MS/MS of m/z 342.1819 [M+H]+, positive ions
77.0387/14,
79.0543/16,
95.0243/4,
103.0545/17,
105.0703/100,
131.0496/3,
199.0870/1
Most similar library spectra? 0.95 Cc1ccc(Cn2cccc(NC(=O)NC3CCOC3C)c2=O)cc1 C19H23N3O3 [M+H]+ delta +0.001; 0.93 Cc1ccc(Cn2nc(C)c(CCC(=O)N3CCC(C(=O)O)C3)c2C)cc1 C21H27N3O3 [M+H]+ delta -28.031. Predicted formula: C19H23N3O3. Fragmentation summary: 105.0703 C8H9+; 103.0545 C8H7+; 95.0243 C4H3N2O+; 79.0543 C6H7+; 77.0387 C6H5+. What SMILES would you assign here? c1cn(CCc2ccccc2)nc1C(=O)N1CC(C(=O)O)CCC1C. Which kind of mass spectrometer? Bruker timsTOF Pro 2. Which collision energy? 60 eV. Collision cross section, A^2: 182.2.
